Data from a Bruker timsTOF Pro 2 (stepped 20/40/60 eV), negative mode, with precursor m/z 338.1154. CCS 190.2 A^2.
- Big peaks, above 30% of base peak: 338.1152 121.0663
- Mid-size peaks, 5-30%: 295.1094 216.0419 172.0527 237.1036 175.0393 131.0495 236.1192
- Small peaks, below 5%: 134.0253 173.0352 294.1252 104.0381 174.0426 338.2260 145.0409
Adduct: [M-H]-
Formula: C18H17N3O4
Smiles: Cc1ccc(C)c(OCC(=O)Nc2cccc(-c3noc(=O)[nH]3)c2)c1
